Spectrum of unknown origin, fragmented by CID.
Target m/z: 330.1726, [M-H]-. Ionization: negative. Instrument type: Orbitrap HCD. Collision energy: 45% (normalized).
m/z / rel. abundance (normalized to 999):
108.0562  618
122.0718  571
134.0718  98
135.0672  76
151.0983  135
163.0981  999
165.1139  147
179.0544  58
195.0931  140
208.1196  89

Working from [M-H]-: M = 330.1726 + 1.0073 = 331.1799 Da.
5 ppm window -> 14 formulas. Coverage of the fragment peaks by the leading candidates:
C20H21N5 +0.5 ppm, 90%
C12H25N7O2S +2.5 ppm, 93%
C17H22FN5O -2.9 ppm, 98%
Looks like C17H22FN5O is the answer: fragments fit, -2.9 ppm, RDBE 9.
Consistent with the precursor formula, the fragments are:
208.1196 C9H14N5O-, loss of C8H7F
165.1139 C8H13N4-, loss of C9H8FNO
163.0981 C8H11N4-, loss of C9H10FNO
151.0983 C7H11N4-, loss of C10H10FNO
135.0672 C6H7N4-, loss of C11H14FNO
134.0718 C7H8N3-, loss of C10H13FN2O
122.0718 C6H8N3-, loss of C11H13FN2O
108.0562 C5H6N3-, loss of C12H15FN2O
ID: Cc1nc(C2CCN(CC(=O)NCc3ccc(C)c(F)c3)C2)n[nH]1  FORMULA: C17H22FN5O
Similar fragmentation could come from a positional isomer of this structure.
